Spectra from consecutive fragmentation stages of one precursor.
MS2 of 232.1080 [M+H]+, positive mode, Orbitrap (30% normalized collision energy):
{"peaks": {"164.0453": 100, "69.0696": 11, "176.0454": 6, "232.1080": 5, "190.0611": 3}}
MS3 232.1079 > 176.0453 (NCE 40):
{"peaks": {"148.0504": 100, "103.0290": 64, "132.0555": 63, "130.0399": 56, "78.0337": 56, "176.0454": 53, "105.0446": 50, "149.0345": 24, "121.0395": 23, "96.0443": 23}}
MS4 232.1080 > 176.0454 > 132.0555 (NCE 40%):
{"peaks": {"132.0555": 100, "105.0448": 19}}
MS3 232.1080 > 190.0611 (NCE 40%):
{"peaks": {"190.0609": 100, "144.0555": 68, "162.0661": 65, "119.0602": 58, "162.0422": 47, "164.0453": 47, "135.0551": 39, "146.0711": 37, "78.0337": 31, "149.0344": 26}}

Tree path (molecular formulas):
C12H14N3O2+ -(C4H8)-> C8H6N3O2+ -(CO2)-> C7H6N3+
C12H14N3O2+ -(C3H6)-> C9H8N3O2+
FORMULA	C12H13N3O2
NAME	1-(1-cyclopropylethyl)-1H-pyrazolo[3,4-b]pyridine-5-carboxylic acid
SMILES	CC(C1CC1)n1ncc2cc(C(=O)O)cnc21
